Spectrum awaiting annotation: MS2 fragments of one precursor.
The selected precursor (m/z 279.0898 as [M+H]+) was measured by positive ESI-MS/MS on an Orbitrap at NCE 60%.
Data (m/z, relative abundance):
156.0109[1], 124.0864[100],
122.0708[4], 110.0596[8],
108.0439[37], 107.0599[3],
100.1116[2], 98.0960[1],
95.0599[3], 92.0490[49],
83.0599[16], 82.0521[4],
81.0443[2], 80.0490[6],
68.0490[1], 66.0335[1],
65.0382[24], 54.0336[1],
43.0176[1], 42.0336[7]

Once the [M+H]+ adduct is accounted for, M = 279.0898 - 1.0073 = 278.0825 Da.
formula_candidates=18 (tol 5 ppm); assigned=C12H14N4O2S; error=-4.4 ppm; rdbe=8
Subformula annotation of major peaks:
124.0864 C6H10N3+, loss of C6H5NO2S
122.0708 C6H8N3+, loss of C6H7NO2S
107.0599 C6H7N2+, loss of C6H8N2O2S
92.0490 C6H6N+, loss of C6H9N3O2S
Class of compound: Benzenoids > Benzene and substituted derivatives > Benzenesulfonamides
Final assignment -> Sulfisomidine, C12H14N4O2S, c1(NS(=O)(=O)c2ccc(N)cc2)cc(C)nc(C)n1
